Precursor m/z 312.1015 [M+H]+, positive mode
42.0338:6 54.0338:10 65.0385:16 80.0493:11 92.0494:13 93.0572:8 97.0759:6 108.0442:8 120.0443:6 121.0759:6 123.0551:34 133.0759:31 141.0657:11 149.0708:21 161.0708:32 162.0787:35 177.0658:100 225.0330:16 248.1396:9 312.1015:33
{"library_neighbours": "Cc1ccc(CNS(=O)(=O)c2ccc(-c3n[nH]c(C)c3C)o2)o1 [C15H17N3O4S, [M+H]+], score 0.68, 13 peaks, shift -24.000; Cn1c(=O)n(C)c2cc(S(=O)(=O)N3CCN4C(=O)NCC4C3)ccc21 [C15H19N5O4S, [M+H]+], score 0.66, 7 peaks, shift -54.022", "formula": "C13H17N3O4S", "precursor_ion": "C13H18N3O4S+", "neutral_losses": "C4H9NO (morpholine) to 225.0330", "smiles": "C1COCCN1S(=O)(=O)c1ccc(-c2n[nH]c(C)c2C)o1", "name": "4-{[5-(3,4-DIMETHYL-1H-PYRAZOL-5-YL)FURAN-2-YL]SULFONYL}MORPHOLINE", "instrument": "Orbitrap ID-X, MSn scans merged into one pseudo-MS2", "collision_energy": "stepped or merged NCE 20/30/40/60"}
